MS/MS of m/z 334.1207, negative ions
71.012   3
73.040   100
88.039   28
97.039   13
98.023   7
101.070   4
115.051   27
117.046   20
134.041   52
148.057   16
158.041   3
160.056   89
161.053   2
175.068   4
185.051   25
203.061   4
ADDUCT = [M-H]-
FORMULA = C16H18FN3O4
GROUPS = carboxylic acid, amide, benzene ring, indole, aryl fluoride
SMILES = CC(=O)NC(Cc1c[nH]c2cc(F)ccc12)C(=O)NCCC(=O)O
NAME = 3-[2-acetamido-3-(6-fluoro-1H-indol-3-yl)propanamido]propanoic acid
INSTRUMENT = Bruker timsTOF Pro 2
COLLISION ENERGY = 60 eV
CCS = 170.5
